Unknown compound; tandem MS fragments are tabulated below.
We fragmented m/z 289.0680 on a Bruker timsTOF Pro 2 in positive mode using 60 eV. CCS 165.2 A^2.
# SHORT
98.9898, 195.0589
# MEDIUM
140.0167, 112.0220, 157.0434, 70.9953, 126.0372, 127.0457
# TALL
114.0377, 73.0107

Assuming [M+H]+, what neutral mass results? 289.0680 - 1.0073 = 288.0607 Da.
Filtering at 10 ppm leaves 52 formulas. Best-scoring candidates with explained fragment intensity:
C11H16N2O3S2 +1.7 ppm, 100%
C6H8F4N6O3 +4.6 ppm, 100%
C12H9FN6S +4.8 ppm, 100%
C9H13FN6S2 -6.9 ppm, 100%
C11H16N2O3S2 or C6H8F4N6O3? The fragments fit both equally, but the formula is C11H16N2O3S2 (+1.7 ppm, RDBE 5).
Explaining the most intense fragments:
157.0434 C6H9N2OS+, loss of C5H8O2S
140.0167 C6H6NOS+, loss of C5H11NO2S
114.0377 C5H8NS+, loss of C6H9NO3S
112.0220 C5H6NS+, loss of C6H11NO3S
73.0107 C3H5S+, loss of C8H12N2O3S
70.9953 C3H3S+, loss of C8H14N2O3S
Cleaved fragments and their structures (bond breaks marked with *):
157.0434 *NC(=O)c1sc(C)nc1C
140.0167 *C(=O)c1sc(C)nc1C
114.0377 *c1sc(C)nc1C
112.0220 *c1sc(C)nc1C
Structure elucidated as Cc1nc(C)c(C(=O)NC2(C)CCS(=O)(=O)C2)s1; its formula is C11H16N2O3S2.
